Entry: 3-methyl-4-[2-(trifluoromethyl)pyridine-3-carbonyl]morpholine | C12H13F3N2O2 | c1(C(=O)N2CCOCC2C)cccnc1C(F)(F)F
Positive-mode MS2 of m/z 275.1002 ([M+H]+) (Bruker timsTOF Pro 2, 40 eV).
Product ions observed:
strong (>30%): 131.025 146.022 174.017
medium (5-30%): 96.025 103.030 151.031 177.046
CCS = 151.6
